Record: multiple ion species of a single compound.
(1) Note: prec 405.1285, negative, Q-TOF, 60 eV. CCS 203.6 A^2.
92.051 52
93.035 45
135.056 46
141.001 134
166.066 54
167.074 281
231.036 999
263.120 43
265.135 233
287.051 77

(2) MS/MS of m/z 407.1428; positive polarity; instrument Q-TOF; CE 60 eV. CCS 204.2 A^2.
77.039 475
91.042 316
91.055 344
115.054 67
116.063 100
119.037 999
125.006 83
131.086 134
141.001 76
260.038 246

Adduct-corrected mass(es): 406.1358 from 405.1285 as [M-H]-; 406.1355 from 407.1428 as [M+H]+.
Question: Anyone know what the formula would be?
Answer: C23H22N2O3S
Question: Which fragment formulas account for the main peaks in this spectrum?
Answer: from the [M-H]- precursor, 265.135 C17H17N2O-, 231.036 C12H9NO2S-, 141.001 C6H5O2S-, 135.056 C7H7N2O-, 92.051 C6H6N-
Question: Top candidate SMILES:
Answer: c1(C(=O)N2CCCC2c2ccccc2)ccc(NS(=O)(=O)c2ccccc2)cc1
Question: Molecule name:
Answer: N-[4-(2-phenylpyrrolidine-1-carbonyl)phenyl]benzenesulfonamide
